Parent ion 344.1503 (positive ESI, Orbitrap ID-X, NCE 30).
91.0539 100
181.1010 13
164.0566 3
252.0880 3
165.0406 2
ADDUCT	[M+H]+
CANDIDATE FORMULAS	C20H17N5O (-0.8 ppm), C11H23ClFN5O4 (+2.2 ppm), C9H19F6N5O2 (-3.7 ppm), C10H26N5O4PS (-3.8 ppm); 25 CHNOPSFCl formulas within 5 ppm
FORMULA	C20H17N5O
GROUPS	amide, benzene ring, pyrimidine
SMILES	O=C(c1nc2ncccn2n1)N(Cc1ccccc1)Cc1ccccc1
NAME	N,N-dibenzyl[1,2,4]triazolo[1,5-a]pyrimidine-2-carboxamide
